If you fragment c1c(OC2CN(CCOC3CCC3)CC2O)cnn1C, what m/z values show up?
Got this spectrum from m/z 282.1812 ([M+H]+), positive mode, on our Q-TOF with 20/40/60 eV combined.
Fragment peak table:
strong:
96.081 [C6H10N+] / 210.124 [C10H16N3O2+] / 282.182 [C14H24N3O3+]
medium:
112.076 [C6H10NO+] / 128.107 [C7H14NO+] / 168.139 [C10H18NO+] / 228.135 [C10H18N3O3+]
weak:
94.066 [C6H8N+] / 100.076 [C5H10NO+]
CCS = 172.3
